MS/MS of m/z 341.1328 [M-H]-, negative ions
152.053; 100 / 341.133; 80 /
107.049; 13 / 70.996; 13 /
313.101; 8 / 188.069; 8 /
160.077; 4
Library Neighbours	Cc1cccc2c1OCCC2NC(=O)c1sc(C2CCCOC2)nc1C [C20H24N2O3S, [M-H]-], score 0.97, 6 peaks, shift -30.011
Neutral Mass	342.1402
Candidate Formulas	C19H22N2O2S (-0.4 ppm), C17H24FO4P (+1.3 ppm), C9H17F3N8O3 (+7.3 ppm), C11H18F4N6O2 (-7.8 ppm); 65 CHNOPSFCl formulas within 10 ppm
Formula	C19H22N2O2S
Fragments	313.101 C17H17N2O2S-, 152.053 C8H10NS-, 107.049 C7H7O-
Neutral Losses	C2H4 (ethylene) to 313.101
Rdbe	10
Smiles	Cc1cccc2c1OCCC2NC(=O)c1sc(CC2CC2)nc1C
Instrument	Bruker timsTOF Pro 2
Collision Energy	20 eV
Ccs	192.4
